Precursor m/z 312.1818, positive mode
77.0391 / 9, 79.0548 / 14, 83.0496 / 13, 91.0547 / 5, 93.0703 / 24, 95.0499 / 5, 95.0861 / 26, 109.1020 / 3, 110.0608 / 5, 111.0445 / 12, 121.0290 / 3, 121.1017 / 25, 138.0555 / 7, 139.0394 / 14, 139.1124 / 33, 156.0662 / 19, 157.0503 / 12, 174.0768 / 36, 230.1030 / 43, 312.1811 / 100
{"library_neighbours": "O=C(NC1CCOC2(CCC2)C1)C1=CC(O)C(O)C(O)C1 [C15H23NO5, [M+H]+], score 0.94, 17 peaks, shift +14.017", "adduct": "[M+H]+", "candidate_formulas": "C14H22FN5O2 (-4.0 ppm), C16H25NO5 (+4.0 ppm), C11H26ClN5O3 (+6.8 ppm), C17H26FNOS (+8.4 ppm); 20 CHNOPSFCl formulas within 10 ppm", "formula": "C16H25NO5", "fragments": "230.1030 C10H16NO5+, 174.0768 C7H12NO4+, 139.1124 C9H15O+", "rdbe": "5", "groups": "amide, alcohol", "smiles": "O=C(NC1CCOC2(CCCC2)C1)C1=CC(O)C(O)C(O)C1", "instrument": "Bruker timsTOF Pro 2", "collision_energy": "20/40/60 eV combined"}
